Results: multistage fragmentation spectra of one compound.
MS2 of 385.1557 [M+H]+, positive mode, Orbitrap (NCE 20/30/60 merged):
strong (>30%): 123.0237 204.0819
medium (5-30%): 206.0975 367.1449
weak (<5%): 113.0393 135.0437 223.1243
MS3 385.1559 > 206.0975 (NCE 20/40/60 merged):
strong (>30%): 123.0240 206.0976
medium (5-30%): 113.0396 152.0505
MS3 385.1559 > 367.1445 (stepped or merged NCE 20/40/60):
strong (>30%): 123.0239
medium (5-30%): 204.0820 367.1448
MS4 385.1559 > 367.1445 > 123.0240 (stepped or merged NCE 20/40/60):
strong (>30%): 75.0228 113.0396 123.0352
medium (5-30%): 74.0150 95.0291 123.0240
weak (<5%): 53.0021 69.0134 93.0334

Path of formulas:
C21H22FN2O4+ -(C9H9NO3)-> C12H13FNO+
C21H22FN2O4+ -(H2O)-> C21H20FN2O3+ -(C14H16N2O2)-> C7H4FO+
Question: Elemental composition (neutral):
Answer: C21H21FN2O4
Question: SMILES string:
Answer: O=C(Cc1cccc(C(=O)O)c1)NC1CCN(C(=O)c2ccccc2F)CC1
